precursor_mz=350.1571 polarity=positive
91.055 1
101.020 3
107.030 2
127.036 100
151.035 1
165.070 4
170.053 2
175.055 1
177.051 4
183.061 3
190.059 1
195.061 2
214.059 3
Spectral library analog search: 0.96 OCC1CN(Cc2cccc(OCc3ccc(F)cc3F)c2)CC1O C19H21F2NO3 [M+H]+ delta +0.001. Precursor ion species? [M+H]+. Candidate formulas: C12H21F2N7OS (+0.5 ppm), C19H21F2NO3 (+2.5 ppm), C9H19F4N7O3 (+3.6 ppm), C14H24FN3O4S (+7.6 ppm); 55 CHNOPSFCl formulas within 10 ppm. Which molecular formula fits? C19H21F2NO3. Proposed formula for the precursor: C19H22F2NO3+. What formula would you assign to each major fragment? 183.061 C13H8F+, 127.036 C7H5F2+. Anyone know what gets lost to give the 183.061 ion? C6H14FNO3. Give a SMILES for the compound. OCC1CC(O)CN1Cc1cccc(OCc2ccc(F)cc2F)c1. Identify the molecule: (3S,5S)-1-({3-[(2,4-difluorophenyl)methoxy]phenyl}methyl)-5-(hydroxymethyl)pyrrolidin-3-ol. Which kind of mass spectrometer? Bruker timsTOF Pro 2. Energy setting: 60 eV. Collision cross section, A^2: 179.6.
